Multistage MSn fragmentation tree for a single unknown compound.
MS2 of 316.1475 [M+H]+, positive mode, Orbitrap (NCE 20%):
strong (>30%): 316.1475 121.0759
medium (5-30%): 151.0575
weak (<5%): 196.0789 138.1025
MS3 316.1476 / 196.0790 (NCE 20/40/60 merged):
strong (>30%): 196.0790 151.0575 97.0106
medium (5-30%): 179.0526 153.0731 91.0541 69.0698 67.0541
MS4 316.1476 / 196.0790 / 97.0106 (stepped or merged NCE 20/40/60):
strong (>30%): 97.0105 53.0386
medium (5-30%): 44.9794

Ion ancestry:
C17H22N3OS+, minus C7H8N2 gives C10H14NOS+, minus C5H9NO gives C5H5S+
Candidate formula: C17H21N3OS. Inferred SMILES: O=C(NC1CCn2nccc2C1)C1(c2cccs2)CCCC1.
